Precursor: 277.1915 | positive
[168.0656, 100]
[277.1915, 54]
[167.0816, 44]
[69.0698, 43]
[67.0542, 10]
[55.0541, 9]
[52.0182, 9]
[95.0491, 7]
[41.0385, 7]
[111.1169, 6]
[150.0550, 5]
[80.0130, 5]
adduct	[M+H]+
formula	C16H24N2O2
groups	amide
smiles	CC1CCCCC1CNC(=O)c1noc2c1CCCC2
instrument	Orbitrap ID-X, MSn scans merged into one pseudo-MS2
collision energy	stepped or merged NCE 20/30/40/60
